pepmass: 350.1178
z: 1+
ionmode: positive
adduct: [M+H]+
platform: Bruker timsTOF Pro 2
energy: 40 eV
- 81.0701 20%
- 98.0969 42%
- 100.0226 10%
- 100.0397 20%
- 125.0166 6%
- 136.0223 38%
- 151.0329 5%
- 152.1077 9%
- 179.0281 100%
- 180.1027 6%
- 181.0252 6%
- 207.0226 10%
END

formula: C16H19N3O4S
rdbe: 9
smiles: O=C(CCc1nc(-c2cccs2)no1)NC1(C(=O)O)CCCCC1
